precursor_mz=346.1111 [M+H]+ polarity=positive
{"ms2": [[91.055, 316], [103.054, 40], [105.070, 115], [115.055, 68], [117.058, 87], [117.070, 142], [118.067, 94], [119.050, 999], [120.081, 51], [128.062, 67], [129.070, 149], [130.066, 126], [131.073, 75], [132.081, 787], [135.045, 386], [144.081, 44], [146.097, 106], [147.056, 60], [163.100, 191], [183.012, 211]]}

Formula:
C18H19NO4S
Key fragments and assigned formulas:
183.012 C8H7O3S+; 163.100 C10H13NO+; 132.081 C9H10N+; 119.050 C8H7O+; 91.055 C7H7+
Diagnostic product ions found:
91.055 = benzyl/tropylium
In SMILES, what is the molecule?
O=S(=O)(c1ccc2c(c1)CCO2)N1CCOC(c2ccccc2)C1
Name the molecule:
4-(2,3-dihydro-1-benzofuran-5-sulfonyl)-2-phenylmorpholine
Instrument:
Bruker timsTOF Pro 2
Which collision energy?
40 eV
Collision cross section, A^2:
178.9
